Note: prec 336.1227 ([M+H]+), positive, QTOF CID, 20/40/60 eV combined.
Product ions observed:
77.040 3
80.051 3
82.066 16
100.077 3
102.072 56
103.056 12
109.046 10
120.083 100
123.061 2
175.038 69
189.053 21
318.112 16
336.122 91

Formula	C15H17F4NO3
Smiles	O=C(CCc1ccc(OC(F)(F)F)cc1)N1CC(F)CC1CO
